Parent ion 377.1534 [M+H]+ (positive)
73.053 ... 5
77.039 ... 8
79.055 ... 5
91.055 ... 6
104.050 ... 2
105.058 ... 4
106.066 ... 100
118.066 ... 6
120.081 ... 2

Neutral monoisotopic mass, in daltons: 376.1457. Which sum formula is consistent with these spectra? C19H24N2O4S. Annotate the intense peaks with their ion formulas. 118.066 C8H8N+, 106.066 C7H8N+, 105.058 C7H7N+, 91.055 C7H7+, 79.055 C6H7+, 77.039 C6H5+, 73.053 C3H7NO+. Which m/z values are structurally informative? 77.039 = phenyl. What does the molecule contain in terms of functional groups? amide, alcohol, aniline nitrogen, sulfonamide, benzene ring. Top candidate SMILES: Cc1ccc(S(=O)(=O)N(CCC(=O)NCCCO)c2ccccc2)cc1. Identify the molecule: N-(3-hydroxypropyl)-3-(N-phenyl-4-methylbenzenesulfonamido)propanamide. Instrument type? Bruker timsTOF Pro 2. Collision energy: 60 eV. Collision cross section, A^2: 186.3.
